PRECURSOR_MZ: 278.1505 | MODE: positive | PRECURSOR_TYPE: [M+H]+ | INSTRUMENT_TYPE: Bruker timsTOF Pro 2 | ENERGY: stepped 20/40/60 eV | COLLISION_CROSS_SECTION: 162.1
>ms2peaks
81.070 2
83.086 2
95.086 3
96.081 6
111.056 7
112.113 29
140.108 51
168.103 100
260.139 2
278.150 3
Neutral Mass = 277.1426
Formula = C14H19N3O3
Precursor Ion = C14H20N3O3+
Fragments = 168.103 C9H14NO2+; 140.108 C8H14NO+; 112.113 C7H14N+; 111.056 C5H7N2O+; 96.081 C6H10N+
Smiles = O=C(CN1CCCCCCC1=O)Nc1ncccc1O
